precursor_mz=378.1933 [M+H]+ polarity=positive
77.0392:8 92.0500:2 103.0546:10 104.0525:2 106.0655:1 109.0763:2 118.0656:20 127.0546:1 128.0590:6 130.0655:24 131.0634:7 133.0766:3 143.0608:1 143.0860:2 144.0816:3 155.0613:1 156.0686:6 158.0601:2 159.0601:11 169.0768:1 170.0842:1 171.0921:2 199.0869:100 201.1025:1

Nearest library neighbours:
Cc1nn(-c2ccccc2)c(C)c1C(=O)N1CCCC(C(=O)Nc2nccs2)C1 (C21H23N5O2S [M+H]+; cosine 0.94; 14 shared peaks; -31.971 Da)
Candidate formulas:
C18H24FN5O3 (-0.8 ppm), C21H23N5O2 (+2.2 ppm), C15H25F2N5O4 (-3.8 ppm), C18H24F5N3 (-8.0 ppm); 60 CHNOPSFCl formulas within 10 ppm
What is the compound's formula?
C21H23N5O2
Key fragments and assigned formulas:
199.0869 C12H11N2O+, 156.0686 C10H8N2+, 77.0392 C6H5+
double_bond_equivalents:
13
Structure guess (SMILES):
Cc1ccnc(NC(=O)CN(C)C(=O)c2c(C)nn(-c3ccccc3)c2C)c1
Instrument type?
Bruker timsTOF Pro 2
Which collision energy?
60 eV
Collision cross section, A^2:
199.8
